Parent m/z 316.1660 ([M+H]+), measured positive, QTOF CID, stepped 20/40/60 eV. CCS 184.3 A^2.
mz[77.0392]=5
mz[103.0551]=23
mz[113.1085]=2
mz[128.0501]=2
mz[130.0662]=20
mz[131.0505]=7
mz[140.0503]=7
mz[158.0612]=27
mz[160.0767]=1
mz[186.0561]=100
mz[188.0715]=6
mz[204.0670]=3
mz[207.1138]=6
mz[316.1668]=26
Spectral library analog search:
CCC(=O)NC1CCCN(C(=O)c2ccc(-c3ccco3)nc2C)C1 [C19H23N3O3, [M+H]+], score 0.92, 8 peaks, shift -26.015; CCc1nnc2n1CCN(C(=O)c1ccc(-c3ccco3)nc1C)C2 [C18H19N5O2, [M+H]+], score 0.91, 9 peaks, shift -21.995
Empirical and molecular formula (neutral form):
C17H21N3O3
Major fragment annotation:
188.0715 C11H10NO2+, 186.0561 C11H8NO2+, 158.0612 C10H8NO+, 140.0503 C10H6N+, 130.0662 C9H8N+
What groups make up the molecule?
amide, alcohol, tertiary amine, pyridine, piperazine, furan
Suggested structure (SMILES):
Cc1nc(-c2ccco2)ccc1C(=O)N1CCN(CCO)CC1
